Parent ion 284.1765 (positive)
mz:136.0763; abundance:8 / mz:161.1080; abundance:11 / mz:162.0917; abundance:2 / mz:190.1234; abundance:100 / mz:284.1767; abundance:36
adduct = [M+H]+
candidate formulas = C17H21N3O (+2.7 ppm), C7H19F2N9O (+4.1 ppm), C13H27ClFNO2 (-7.8 ppm); 14 CHNOPSFCl formulas within 10 ppm
formula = C17H21N3O
precursor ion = C17H22N3O+
fragments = 190.1234 C12H16NO+, 161.1080 C10H13N2+, 136.0763 C8H10NO+
smiles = COc1ccccc1N1CCC(Nc2ccccn2)CC1
instrument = Bruker timsTOF Pro 2
collision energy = 20 eV
ccs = 162.3
